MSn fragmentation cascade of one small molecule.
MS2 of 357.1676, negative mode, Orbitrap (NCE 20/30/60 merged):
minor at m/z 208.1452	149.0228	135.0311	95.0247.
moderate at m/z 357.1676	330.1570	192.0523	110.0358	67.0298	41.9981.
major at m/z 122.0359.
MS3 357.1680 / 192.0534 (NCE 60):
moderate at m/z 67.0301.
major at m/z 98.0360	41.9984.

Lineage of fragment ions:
C17H21N6O3-, minus C10H15NO gives C7H6N5O2-
- What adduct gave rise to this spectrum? [M-H]-
- Elemental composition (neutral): C17H22N6O3
- SMILES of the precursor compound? C1CCCC(N2CC(NC(=O)Cn3ncn4nccc4c3=O)CC2=O)C1
- What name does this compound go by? N-(1-cyclohexyl-5-oxopyrrolidin-3-yl)-2-{4-oxo-4H,5H-pyrazolo[1,5-d][1,2,4]triazin-5-yl}acetamide
